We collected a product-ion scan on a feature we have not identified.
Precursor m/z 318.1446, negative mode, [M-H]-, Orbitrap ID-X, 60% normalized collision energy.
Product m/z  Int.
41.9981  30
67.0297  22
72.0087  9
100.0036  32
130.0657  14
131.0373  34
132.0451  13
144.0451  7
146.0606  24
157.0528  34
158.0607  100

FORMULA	C16H21N3O4
SMILES	Oc1ccc2[nH]cc(CC(NC(=O)N(C)C(C)C)C(=O)O)c2c1
